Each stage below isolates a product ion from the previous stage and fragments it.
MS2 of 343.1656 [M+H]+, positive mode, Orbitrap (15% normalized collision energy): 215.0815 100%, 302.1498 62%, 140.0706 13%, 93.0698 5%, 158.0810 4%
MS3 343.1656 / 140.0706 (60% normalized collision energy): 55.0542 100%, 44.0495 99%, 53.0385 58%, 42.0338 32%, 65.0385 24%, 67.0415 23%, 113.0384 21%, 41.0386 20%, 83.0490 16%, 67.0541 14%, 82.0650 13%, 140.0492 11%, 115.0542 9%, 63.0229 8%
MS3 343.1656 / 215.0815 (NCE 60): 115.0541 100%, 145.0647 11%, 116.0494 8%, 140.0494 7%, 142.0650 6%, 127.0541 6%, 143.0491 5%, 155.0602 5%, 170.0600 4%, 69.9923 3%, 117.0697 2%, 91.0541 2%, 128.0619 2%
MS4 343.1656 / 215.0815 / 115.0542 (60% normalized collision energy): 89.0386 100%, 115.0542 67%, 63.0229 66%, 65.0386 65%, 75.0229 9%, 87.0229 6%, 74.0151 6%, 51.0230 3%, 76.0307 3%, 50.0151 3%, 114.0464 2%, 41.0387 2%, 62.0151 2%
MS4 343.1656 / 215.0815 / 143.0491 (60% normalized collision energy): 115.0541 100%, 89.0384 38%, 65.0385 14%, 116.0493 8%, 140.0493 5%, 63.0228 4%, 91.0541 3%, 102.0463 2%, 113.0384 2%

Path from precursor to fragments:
C19H23N2O4+, minus C12H13NO2 gives C7H10NO2+
C19H23N2O4+, minus C7H12O2 gives C12H11N2O2+
FORMULA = C19H22N2O4
NAME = N-[4-(2-hydroxyethyl)oxan-4-yl]-4H,5H-naphtho[2,1-d][1,2]oxazole-3-carboxamide
SMILES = O1CCC(CCO)(NC(=O)c2noc3c2CCc2ccccc2-3)CC1
